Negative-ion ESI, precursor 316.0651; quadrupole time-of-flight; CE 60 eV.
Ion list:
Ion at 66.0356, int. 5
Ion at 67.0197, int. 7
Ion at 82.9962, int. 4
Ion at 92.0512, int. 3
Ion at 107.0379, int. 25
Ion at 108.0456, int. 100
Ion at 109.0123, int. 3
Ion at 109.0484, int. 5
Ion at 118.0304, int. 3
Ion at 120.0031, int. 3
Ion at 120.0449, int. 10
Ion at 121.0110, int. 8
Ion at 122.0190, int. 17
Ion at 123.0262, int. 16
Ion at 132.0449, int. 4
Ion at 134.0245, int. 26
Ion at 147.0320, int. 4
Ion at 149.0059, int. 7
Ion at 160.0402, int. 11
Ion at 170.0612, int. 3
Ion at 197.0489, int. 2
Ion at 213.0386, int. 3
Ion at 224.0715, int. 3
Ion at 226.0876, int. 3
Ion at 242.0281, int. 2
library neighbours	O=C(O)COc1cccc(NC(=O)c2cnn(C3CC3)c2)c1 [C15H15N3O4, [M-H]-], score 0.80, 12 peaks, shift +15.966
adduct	[M-H]-
neutral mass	317.0722
candidate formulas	C16H15NO4S (+0.6 ppm), C14H17F2NOS2 (+1.3 ppm), C13H16FNO5S (-3.0 ppm); 56 CHNOPSFCl formulas within 10 ppm
formula	C16H15NO4S
fragments	160.0402 C9H6NO2-, 134.0245 C7H4NO2-, 123.0262 C7H7S-, 122.0190 C7H6S-, 121.0110 C7H5S-, 120.0449 C7H6NO-, 108.0456 C6H6NO-, 107.0379 C6H5NO-
rdbe	10
smiles	O=C(O)COc1cccc(NC(=O)C2CC2c2ccsc2)c1
